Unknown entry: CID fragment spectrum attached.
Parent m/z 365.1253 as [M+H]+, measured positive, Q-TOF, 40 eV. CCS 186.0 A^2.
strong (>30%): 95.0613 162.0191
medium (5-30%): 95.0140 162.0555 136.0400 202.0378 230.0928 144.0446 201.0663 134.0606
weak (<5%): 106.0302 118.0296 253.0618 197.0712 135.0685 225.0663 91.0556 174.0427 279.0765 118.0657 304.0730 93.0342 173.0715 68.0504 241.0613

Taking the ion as [M+H]+, the neutral mass is 365.1253 - 1.0073 = 364.1180 Da.
Formula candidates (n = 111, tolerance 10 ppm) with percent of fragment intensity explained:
C12H16N10O2S +0.5 ppm, 99%
C16H17FN4O5 -0.8 ppm, 98%
C10H18FN8O4P +2.1 ppm, 99%
C17H21N2O5P -2.2 ppm, 98%
C19H16N4O4 +2.4 ppm, 100%
Fragment-based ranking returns C19H16N4O4; error = +2.4 ppm, RDBE = 14.
MS2 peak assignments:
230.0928 C12H12N3O2+, loss of C7H5NO2
201.0663 C11H9N2O2+, loss of C8H8N2O2
162.0555 C9H8NO2+, loss of C10H9N3O2
162.0191 C8H4NO3+, loss of C11H13N3O
144.0446 C9H6NO+, loss of C10H11N3O3
136.0400 C7H6NO2+, loss of C12H11N3O2
134.0606 C8H8NO+, loss of C11H9N3O3
106.0302 C6H4NO+, loss of C13H13N3O3
95.0613 C5H7N2+, loss of C14H10N2O4
The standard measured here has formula C19H16N4O4 and structure O=C(Nc1cccc(OCCn2cccn2)c1)c1cc(-c2ccco2)on1.
